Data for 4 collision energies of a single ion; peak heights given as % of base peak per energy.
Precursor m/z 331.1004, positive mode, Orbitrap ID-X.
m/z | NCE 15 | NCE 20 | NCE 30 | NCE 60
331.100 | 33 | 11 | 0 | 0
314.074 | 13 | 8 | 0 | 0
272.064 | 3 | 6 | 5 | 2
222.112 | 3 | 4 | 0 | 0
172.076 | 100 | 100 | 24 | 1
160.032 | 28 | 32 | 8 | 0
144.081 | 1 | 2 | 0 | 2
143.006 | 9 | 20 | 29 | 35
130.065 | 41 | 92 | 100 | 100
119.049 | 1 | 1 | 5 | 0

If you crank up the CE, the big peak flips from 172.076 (C11H10NO+) to 130.065 (C9H8N+).
- What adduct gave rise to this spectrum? [M+H]+
- What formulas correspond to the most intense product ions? 314.074 C18H14ClFNO+, 172.076 C11H10NO+, 160.032 C7H8ClFN+, 143.006 C7H5ClF+, 130.065 C9H8N+
- Empirical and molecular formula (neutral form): C18H16ClFN2O
- Compound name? N-[(3-CHLORO-4-FLUOROPHENYL)METHYL]-3-(1H-INDOL-5-YL)PROPANAMIDE
- Report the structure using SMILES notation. O=C(CCc1ccc2[nH]ccc2c1)NCc1ccc(F)c(Cl)c1
